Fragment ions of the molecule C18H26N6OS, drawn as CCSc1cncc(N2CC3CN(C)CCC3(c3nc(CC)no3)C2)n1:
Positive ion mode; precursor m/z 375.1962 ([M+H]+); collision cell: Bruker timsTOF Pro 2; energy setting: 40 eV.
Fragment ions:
108.081[50] <C7H10N+>, 120.081[31] <C8H10N+>, 138.092[28], 168.059[70] <C7H10N3S+>,
182.075[89] <C8H12N3S+>, 220.091[26] <C11H14N3S+>, 232.091[100] <C12H14N3S+>, 234.104[50] <C12H16N3S+>,
244.091[47] <C13H14N3S+>, 246.103[30], 275.133[29] <C14H19N4S+>, 375.196[53] <C18H27N6OS+>
